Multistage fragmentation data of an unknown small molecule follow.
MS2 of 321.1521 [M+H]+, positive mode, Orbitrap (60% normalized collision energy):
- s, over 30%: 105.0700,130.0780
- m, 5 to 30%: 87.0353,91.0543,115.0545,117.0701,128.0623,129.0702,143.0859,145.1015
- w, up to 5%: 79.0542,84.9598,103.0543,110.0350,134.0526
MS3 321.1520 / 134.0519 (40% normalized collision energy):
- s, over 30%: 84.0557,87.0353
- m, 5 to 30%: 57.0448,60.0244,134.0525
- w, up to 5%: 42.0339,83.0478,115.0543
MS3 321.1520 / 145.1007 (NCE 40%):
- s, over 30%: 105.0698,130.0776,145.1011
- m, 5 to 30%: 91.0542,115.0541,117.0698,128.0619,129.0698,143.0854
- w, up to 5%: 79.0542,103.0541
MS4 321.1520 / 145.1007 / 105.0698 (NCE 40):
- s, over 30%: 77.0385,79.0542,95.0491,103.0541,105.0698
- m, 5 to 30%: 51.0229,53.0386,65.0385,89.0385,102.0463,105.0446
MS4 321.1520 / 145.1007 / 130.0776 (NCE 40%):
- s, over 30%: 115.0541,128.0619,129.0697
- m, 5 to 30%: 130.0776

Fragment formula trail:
C16H19F2N4O+, minus C12H13NO gives C4H6F2N3+
C16H19F2N4O+, minus C5H6F2N4O gives C11H13+, minus C3H4 gives C8H9+
C16H19F2N4O+, minus C5H6F2N4O gives C11H13+, minus CH3 gives C10H10+
FORMULA	C16H18F2N4O
SMILES	C1C(Cc2ccccc2C)CN1C(=O)Nc1cnn(C(F)F)c1
